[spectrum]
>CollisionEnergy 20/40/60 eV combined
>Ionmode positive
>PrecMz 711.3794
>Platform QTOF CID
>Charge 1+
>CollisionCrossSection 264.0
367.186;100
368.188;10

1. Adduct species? [2M+Na]+
2. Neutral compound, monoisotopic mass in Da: 344.1961
3. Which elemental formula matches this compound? C17H24N6O2
4. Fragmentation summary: 367.186 C17H24N6NaO2+
